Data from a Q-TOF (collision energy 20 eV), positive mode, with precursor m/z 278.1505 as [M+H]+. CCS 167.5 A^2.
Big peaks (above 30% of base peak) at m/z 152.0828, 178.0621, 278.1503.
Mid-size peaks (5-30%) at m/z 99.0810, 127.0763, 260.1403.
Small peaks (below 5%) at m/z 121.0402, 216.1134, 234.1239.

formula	C14H19N3O3
smiles	CNC(=O)c1ccc(NC(=O)C2CCCOC2C)nc1
